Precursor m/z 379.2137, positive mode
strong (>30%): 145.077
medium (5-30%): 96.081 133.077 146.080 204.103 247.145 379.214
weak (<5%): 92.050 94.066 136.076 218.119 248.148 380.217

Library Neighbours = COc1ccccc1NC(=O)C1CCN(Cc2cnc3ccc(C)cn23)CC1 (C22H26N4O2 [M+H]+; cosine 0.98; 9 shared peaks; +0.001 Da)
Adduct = [M+H]+
Candidate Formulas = C22H26N4O2 (+2.2 ppm), C19H30N4O2S (-6.7 ppm), C17H24F2N8 (-7.3 ppm), C16H30F4O5 (+9.2 ppm); 52 CHNOPSFCl formulas within 10 ppm
Formula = C22H26N4O2
Fragments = 247.145 C14H19N2O2+; 204.103 C12H14NO2+; 145.077 C9H9N2+; 133.077 C8H9N2+; 96.081 C6H10N+
Smiles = COc1ccccc1NC(=O)C1CCN(Cc2cnc3c(C)cccn23)CC1
Instrument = Bruker timsTOF Pro 2
Collision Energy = 20/40/60 eV combined
Ccs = 197.1
